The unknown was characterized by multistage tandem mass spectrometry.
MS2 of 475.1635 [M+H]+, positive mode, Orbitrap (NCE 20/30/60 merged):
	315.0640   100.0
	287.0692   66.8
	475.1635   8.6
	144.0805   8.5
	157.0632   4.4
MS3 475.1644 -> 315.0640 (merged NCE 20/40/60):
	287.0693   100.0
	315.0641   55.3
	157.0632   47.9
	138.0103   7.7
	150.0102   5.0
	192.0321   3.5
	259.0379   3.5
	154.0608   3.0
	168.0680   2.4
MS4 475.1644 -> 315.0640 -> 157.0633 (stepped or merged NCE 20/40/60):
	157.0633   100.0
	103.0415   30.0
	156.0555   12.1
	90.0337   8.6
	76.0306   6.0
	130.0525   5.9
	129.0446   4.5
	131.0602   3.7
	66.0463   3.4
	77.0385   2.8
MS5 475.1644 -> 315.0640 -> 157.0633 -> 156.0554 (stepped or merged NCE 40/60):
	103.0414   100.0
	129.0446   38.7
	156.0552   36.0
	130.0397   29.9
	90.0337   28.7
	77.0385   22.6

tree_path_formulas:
C25H24ClN6O2+ -(C10H12N2)-> C15H12ClN4O2+
Question: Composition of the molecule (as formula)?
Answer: C25H23ClN6O2
Question: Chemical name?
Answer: 4-[7-(4-CHLOROPHENYL)-8-OXO-7H,8H-[1,2,4]TRIAZOLO[4,3-A]PYRAZIN-3-YL]-N-[2-(1H-INDOL-3-YL)ETHYL]BUTANAMIDE
Question: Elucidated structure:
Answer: O=C(CCCc1nnc2c(=O)n(-c3ccc(Cl)cc3)ccn12)NCCc1c[nH]c2ccccc12
